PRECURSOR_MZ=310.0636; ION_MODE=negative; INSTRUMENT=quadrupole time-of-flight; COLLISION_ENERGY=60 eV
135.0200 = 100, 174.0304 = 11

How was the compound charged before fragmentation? [M-H]-
Formula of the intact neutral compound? C16H10FN3O3
Assigned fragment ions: 135.0200 C6H3N2O2-
Calc. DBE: 13
Best-matching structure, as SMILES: c12cccnc1n(Cc1ncc(-c3ccc(F)cc3)o1)c(=O)o2
